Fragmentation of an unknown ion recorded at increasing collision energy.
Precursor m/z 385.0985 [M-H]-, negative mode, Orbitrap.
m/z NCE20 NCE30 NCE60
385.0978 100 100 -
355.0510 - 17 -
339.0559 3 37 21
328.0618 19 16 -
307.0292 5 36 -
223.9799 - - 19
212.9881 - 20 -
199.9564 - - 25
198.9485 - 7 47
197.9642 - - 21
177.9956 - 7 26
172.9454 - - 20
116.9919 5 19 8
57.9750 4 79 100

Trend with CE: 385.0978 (C17H22ClN2O4S-) dominant early, 57.9750 (CNS-) dominant late.
Fragments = 355.0510 C15H16ClN2O4S-; 339.0559 C15H16ClN2O3S-; 212.9881 C8H6ClN2OS-; 57.9750 CNS-
Formula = C17H23ClN2O4S
Smiles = c1(OC)cc(Cl)c(OC)cc1NC(=S)N1CCC(C(=O)OCC)CC1
